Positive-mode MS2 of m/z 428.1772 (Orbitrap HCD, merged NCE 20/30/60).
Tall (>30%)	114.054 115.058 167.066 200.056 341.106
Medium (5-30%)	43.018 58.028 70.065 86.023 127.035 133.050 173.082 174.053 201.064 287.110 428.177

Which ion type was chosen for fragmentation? [M]+. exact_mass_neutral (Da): 428.1772. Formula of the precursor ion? C21H22F2N6O2+. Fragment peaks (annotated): 200.056 C9H6N5O+; 167.066 C10H9F2+; 114.054 C5H8NO2+. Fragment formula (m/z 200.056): C9H6N5O+. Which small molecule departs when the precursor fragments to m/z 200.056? C12H16F2NO. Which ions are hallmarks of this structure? 70.065 = pyrrolinium (proline/pyrrolidine immonium). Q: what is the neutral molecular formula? C21H22F2N6O2. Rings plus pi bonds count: 13. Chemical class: Organoheterocyclic compounds > Pyrrolidines > Phenylpyrrolidines. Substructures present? alcohol; urea; benzene ring; pyrrolidine; pyrazole; pyrimidine; aryl fluoride. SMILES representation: O=C(Nc1cnn2ccc(N3CCCC3c3cc(F)ccc3F)nc12)N1CCC(O)C1. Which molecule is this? Larotrectinib.
